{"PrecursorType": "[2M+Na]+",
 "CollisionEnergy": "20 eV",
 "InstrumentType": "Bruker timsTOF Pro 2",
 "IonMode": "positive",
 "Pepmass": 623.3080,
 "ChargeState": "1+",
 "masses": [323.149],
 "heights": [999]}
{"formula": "C16H20N4O2", "fragments": "323.149 C16H20N4NaO2+"}
